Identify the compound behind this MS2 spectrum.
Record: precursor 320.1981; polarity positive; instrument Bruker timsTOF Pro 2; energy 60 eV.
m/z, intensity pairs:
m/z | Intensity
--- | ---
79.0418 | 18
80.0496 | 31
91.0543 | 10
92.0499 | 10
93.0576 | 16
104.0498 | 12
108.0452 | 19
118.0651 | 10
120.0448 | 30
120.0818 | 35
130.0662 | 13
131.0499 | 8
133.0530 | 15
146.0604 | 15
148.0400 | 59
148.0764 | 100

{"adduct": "[M+H]+", "formula": "C17H25N3O3", "smiles": "C1CN(CC(C)O)CCN1C(=O)C1CCOC1c1ccncc1", "name": "rac-1-{4-[(2R,3R)-2-(pyridin-4-yl)oxolane-3-carbonyl]piperazin-1-yl}propan-2-ol"}
